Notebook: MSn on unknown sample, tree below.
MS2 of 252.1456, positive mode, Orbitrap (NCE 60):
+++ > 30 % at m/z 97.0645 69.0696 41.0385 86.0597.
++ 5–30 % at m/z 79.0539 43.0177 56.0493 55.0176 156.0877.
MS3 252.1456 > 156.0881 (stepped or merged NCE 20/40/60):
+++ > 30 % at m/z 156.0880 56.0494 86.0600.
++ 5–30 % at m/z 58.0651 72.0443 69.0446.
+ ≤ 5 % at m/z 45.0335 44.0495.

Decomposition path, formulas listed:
C11H18N5O2+ -(C6H8O)-> C5H10N5O+
1. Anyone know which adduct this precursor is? [M+H]+
2. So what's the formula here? C11H17N5O2
3. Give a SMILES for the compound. CC1(C)CC1C(=O)N1CCOC(c2nn[nH]n2)C1
